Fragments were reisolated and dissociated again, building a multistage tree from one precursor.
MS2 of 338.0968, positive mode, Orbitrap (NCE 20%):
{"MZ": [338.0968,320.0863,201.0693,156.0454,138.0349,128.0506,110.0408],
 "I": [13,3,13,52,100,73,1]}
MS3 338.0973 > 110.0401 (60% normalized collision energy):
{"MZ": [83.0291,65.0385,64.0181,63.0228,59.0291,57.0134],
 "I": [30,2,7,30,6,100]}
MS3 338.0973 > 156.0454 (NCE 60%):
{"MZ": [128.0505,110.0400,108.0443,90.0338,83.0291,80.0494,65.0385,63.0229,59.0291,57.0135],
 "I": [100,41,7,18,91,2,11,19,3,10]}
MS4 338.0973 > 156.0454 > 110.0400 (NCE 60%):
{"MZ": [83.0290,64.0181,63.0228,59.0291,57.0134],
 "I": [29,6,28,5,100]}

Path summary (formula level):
C15H17FN3O3S+ -(C9H12N2O3S)-> C6H5FN+
ADDUCT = [M+H]+
FORMULA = C15H16FN3O3S
SMILES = CN(C)S(=O)(=O)c1cccc(NC(=O)Cc2ccc(F)cn2)c1
